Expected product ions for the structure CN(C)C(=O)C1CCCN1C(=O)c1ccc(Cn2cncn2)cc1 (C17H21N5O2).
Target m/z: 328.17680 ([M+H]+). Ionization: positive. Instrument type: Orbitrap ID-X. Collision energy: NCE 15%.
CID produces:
tall: 255.12428,283.11951 | medium: 186.06650
